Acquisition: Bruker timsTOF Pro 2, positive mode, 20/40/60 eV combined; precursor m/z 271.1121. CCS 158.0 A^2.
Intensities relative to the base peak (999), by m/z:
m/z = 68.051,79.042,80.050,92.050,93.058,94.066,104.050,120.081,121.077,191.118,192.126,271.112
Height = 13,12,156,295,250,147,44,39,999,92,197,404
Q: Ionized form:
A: [M+H]+
Q: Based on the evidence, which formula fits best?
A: C12H18N2O3S
Q: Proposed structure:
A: CN(Cc1cccnc1)C(=O)C(C)(C)S(C)(=O)=O
